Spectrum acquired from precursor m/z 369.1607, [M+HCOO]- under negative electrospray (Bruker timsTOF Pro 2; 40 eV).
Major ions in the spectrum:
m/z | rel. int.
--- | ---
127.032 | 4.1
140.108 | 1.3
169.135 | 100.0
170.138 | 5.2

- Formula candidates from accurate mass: C15H24N4O2S (+1.5 ppm), C20H21FN2O (-4.0 ppm), C12H28N4O2S2 (-8.9 ppm); 33 CHNOPSFCl formulas within 10 ppm
- Formula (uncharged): C15H24N4O2S
- Precursor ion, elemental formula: C16H25N4O4S-
- Deduced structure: Cc1ncsc1CNC(=O)NCCNC(=O)CC1CCCC1
- Any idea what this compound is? 2-cyclopentyl-N-[2-({[(4-methyl-1,3-thiazol-5-yl)methyl]carbamoyl}amino)ethyl]acetamide
